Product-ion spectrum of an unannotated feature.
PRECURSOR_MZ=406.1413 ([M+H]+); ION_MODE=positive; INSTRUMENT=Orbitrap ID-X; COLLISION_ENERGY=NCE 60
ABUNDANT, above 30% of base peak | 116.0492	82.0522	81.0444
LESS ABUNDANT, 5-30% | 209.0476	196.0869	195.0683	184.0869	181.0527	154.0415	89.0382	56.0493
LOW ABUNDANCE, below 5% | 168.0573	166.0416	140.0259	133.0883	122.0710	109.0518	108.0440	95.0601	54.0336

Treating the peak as [M+H]+ leaves a neutral of 406.1413 - 1.0073 = 405.1340 Da.
Mass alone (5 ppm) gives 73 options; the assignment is C22H20ClN5O, error -4.0 ppm, RDBE 15.
Interpretation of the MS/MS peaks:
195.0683 C10H12ClN2+, loss of C12H9N3O
116.0492 C8H6N+, loss of C14H15ClN4O
82.0522 C4H6N2+, loss of C18H15ClN3O
81.0444 C4H5N2+, loss of C18H16ClN3O
56.0493 C3H6N+, loss of C19H15ClN4O
These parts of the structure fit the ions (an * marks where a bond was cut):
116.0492 *Cc1ccc(C#N)cc1
With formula C22H20ClN5O, the structure that explains the spectrum is C1C(=O)N(c2cccc(Cl)c2)CCN1Cc1cncn1Cc1ccc(C#N)cc1.
